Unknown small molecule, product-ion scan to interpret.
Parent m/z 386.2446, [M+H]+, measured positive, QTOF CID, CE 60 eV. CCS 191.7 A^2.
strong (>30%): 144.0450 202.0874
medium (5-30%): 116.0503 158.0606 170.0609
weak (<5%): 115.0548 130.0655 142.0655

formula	C22H31N3O3
name	1-(2-methoxyethyl)-3-{4-[(morpholin-4-yl)methyl]piperidine-1-carbonyl}-1H-indole
smiles	COCCn1cc(C(=O)N2CCC(CN3CCOCC3)CC2)c2ccccc21
